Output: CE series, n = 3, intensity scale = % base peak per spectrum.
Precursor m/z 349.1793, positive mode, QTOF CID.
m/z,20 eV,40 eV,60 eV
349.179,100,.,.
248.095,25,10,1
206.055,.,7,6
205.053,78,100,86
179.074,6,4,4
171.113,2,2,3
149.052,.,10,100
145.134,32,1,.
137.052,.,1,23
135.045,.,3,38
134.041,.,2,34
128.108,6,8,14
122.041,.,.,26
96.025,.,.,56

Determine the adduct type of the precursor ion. [M+H]+
Key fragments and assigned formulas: 248.095 C11H11FN5O+, 205.053 C9H6FN4O+, 145.134 C7H17N2O+, 128.108 C7H14NO+, 96.025 C5H3FN+
Elemental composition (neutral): C16H21FN6O2
Proposed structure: CC1CN(CCNC(=O)Nc2ccn(-c3ncccc3F)n2)CCO1
Name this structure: 3-[1-(3-fluoropyridin-2-yl)-1H-pyrazol-3-yl]-1-[2-(2-methylmorpholin-4-yl)ethyl]urea
